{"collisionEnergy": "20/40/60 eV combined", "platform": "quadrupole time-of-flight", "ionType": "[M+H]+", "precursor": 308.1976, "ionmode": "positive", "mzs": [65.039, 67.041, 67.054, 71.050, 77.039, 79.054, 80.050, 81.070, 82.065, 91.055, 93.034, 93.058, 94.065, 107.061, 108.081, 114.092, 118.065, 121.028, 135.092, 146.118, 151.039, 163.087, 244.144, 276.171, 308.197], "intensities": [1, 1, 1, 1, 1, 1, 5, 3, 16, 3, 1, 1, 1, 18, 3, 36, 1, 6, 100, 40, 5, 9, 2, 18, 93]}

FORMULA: C16H25N3O3
SMILES: COCC1CC(OC)CN1C(=O)Cc1n[nH]c2c1CCCC2
